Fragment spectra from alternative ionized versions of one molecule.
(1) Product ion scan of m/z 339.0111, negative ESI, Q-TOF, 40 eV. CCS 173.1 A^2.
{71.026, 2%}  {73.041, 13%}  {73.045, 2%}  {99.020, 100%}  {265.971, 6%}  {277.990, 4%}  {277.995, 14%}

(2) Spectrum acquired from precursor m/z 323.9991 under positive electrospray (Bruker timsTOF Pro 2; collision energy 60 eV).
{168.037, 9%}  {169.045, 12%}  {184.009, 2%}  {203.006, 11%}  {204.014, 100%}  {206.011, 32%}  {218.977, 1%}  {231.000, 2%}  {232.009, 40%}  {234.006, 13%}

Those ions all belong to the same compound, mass 340.0184 from 339.0111 as [M-H]-; 340.0184 from 323.9991 as [M+H-NH3]+.
Q: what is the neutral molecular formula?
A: C15H11Cl2FN2O2
Q: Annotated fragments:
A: from the [M+H-NH3]+ precursor, 204.014 C12H6ClF+; 203.006 C12H5ClF+; 169.045 C12H6F+; 168.037 C12H5F+
Q: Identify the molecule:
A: 2-({3',4'-dichloro-5-fluoro-[1,1'-biphenyl]-2-yl}formamido)acetamide
Q: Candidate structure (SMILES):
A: NC(=O)CNC(=O)c1ccc(F)cc1-c1ccc(Cl)c(Cl)c1
